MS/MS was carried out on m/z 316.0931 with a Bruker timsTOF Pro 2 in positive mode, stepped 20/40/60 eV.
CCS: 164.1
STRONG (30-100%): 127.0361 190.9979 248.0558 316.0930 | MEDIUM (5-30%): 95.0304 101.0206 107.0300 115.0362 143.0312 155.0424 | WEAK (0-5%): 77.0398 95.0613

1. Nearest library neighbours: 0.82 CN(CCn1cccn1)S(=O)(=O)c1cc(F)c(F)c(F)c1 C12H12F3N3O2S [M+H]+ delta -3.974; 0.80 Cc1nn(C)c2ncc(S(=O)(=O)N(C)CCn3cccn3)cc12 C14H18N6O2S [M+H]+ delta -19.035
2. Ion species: [M+H]+
3. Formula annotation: C13H15F2N3O2S
4. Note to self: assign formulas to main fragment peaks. 248.0558 C10H12F2NO2S+, 190.9979 C7H5F2O2S+, 127.0361 C7H5F2+
5. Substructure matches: sulfonamide, benzene ring, pyrazole, aryl fluoride
6. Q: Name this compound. 2,5-difluoro-N,4-dimethyl-N-[2-(1H-pyrazol-1-yl)ethyl]benzene-1-sulfonamide
7. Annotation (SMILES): Cc1cc(F)c(S(=O)(=O)N(C)CCn2cccn2)cc1F
